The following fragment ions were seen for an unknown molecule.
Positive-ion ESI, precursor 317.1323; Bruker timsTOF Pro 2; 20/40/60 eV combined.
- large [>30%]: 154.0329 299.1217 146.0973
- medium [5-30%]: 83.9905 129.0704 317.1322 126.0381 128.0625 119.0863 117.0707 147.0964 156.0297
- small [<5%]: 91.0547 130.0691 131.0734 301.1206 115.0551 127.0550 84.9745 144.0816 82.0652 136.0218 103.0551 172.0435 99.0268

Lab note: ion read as [M+H]+, so M = 317.1323 - 1.0073 = 316.1250 Da.
Filtering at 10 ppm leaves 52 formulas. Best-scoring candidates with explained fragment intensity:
C17H20N2O2S +1.5 ppm, 97%
C14H21FN2O3S -2.1 ppm, 98%
C14H18F2N2O4 +4.9 ppm, 94%
C10H17FN8OS +6.4 ppm, 99%
C9H16F4N6O2 -6.5 ppm, 84%
Parsimony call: C17H20N2O2S (+1.5 ppm, RDBE 9) beats C10H17FN8OS, which covers the fragments equally but needs more heteroatom kinds.
Annotated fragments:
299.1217 C17H19N2OS+, loss of water (H2O)
154.0329 C7H8NOS+, loss of C10H13NO
146.0973 C10H12N+, loss of C7H9NO2S
129.0704 C10H9+, loss of C7H12N2O2S
128.0625 C10H8+, loss of C7H13N2O2S
126.0381 C6H8NS+, loss of C11H13NO2
83.9905 C3H2NS+, loss of C14H19NO2
Structure: CC(C)c1nc(C(=O)N2CCc3ccccc3C2CO)cs1 (C17H20N2O2S).
